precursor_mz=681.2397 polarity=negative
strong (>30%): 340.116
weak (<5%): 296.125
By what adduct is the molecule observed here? [2M-H]-
Give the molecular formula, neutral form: C17H18F3NO3
Formula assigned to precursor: C34H35F6N2O6-
Exercise: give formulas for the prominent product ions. 340.116 C17H17F3NO3-
rdbe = 8
Which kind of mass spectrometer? Bruker timsTOF Pro 2
Which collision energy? 40 eV
Collision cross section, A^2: 258.6
